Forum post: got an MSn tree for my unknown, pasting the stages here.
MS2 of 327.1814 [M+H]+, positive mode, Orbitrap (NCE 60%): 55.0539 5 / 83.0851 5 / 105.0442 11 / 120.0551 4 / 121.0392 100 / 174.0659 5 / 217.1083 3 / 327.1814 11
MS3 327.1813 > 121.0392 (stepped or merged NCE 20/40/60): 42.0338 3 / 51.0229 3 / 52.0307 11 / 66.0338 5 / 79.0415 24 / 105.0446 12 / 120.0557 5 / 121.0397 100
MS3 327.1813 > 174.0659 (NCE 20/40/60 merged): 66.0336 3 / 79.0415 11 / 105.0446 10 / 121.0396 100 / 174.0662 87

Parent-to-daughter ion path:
C18H23N4O2+ -(C12H18N2O)-> C6H5N2O+
C18H23N4O2+ -(C9H15NO)-> C9H8N3O+
Formula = C18H22N4O2
Smiles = O=C(CC1CCCC1)N1CCC(c2nc(-c3ccncc3)no2)C1
Name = 2-CYCLOPENTYL-1-{3-[3-(PYRIDIN-4-YL)-1,2,4-OXADIAZOL-5-YL]PYRROLIDIN-1-YL}ETHAN-1-ONE
